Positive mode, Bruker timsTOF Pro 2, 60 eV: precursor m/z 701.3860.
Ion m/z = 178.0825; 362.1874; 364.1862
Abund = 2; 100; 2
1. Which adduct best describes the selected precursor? [2M+Na]+
2. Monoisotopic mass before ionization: 339.1980
3. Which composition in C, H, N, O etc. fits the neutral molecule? C17H29N3O2S
4. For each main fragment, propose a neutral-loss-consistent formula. 362.1874 C17H29N3NaO2S+
